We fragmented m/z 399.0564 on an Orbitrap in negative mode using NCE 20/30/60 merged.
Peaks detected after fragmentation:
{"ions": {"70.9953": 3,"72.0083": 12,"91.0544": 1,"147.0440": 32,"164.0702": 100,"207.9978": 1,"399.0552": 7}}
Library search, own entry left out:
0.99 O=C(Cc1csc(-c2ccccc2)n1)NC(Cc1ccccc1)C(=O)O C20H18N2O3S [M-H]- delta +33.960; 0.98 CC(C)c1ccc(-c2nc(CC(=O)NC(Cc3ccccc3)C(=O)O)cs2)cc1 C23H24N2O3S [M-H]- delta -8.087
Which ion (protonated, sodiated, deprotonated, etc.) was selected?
[M-H]-
Theoretical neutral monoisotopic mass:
400.0648
Molecular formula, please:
C20H17ClN2O3S
rdbe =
13
What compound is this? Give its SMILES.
O=C(Cc1csc(-c2ccc(Cl)cc2)n1)NC(Cc1ccccc1)C(=O)O
